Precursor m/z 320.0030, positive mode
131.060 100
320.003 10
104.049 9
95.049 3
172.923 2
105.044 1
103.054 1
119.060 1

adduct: [M+H]+
formula: C13H10BrN3O2
smiles: O=C(NCc1[nH]nc2ccccc12)c1ccc(Br)o1
name: 5-BROMO-N-[(1H-INDAZOL-3-YL)METHYL]FURAN-2-CARBOXAMIDE
instrument: Orbitrap ID-X
collision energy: NCE 15/20/60 merged
